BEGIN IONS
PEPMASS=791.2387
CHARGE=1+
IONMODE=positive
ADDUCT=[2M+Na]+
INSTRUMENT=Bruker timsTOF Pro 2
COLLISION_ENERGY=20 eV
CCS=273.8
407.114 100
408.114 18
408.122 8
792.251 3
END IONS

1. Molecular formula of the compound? C19H20N4O3S
